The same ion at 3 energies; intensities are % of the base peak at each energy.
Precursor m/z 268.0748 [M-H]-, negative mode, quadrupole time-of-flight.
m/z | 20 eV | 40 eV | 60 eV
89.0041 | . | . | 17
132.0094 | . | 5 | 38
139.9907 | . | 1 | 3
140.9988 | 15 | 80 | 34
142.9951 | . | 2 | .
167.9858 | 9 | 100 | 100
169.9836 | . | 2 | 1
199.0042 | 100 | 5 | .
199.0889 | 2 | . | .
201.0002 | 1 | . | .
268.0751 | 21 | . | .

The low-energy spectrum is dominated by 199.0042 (C8H6ClNO3-), the high-energy spectrum by 167.9858 (C7H3ClNO2-).
Formula	C13H16ClNO3
Name	N-[3-chloro-4-(cyclopentyloxy)phenyl]-2-hydroxyacetamide
Smiles	c1(OC2CCCC2)ccc(NC(=O)CO)cc1Cl
